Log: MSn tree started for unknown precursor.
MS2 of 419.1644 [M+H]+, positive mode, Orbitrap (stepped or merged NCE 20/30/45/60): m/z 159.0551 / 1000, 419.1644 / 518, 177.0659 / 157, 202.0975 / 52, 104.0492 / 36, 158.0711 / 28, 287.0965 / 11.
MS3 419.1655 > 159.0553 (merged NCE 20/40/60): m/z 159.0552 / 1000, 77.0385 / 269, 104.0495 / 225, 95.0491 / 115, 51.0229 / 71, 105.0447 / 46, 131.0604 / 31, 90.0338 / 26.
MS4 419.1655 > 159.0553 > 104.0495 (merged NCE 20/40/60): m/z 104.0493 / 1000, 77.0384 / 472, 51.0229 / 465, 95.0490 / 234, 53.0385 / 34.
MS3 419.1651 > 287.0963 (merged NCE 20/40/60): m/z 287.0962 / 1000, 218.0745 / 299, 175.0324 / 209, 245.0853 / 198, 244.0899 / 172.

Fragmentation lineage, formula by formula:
C22H23N6OS+ -(C13H16N4S)-> C9H7N2O+ -(C2HNO)-> C7H6N+
C22H23N6OS+ -(C8H8N2)-> C14H15N4OS+
Formula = C22H22N6OS
Smiles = Cc1csc(-c2ccc(N3CCN(C(=O)c4nn(C)c5ccccc45)CC3)nc2)n1
Name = 1-METHYL-3-{4-[5-(4-METHYL-1,3-THIAZOL-2-YL)PYRIDIN-2-YL]PIPERAZINE-1-CARBONYL}-1H-INDAZOLE
